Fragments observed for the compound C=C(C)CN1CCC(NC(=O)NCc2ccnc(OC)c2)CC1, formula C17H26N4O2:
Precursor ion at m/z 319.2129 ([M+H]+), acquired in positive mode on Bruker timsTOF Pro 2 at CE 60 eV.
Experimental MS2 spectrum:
strong (>30%): 82.065 [C5H8N+] 84.080 [C5H10N+] 109.076 [C6H9N2+] 138.127 [C9H16N+] 165.067 [C8H9N2O2+]
medium (5-30%): 69.056 [C4H7N+] 77.040 [C6H5+] 79.055 [C6H7+] 80.049 [C5H6N+] 92.050 [C6H6N+] 94.065 [C6H8N+] 95.074 [C6H9N+] 96.082 [C6H10N+] 98.096 [C6H12N+] 105.046 [C6H5N2+] 108.082 [C7H10N+] 122.097 [C8H12N+] 123.069 133.040 [C7H5N2O+] 136.113 [C9H14N+]
CCS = 177.9
